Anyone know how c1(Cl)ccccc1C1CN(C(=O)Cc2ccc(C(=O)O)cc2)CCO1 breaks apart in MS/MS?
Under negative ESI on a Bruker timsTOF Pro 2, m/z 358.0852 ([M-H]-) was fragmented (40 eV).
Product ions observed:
[84.045,5%] "C4H6NO-" | [91.055,42%] "C7H7-" | [117.034,100%] "C8H5O-" | [119.050,4%] "C8H7O-" | [125.016,3%] "C7H6Cl-" | [153.011,78%] "C8H6ClO-" | [166.042,8%] "C9H9ClN-" | [196.054,11%] "C10H11ClNO-" | [358.085,5%] "C19H17ClNO4-"
Ion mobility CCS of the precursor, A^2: 184.1
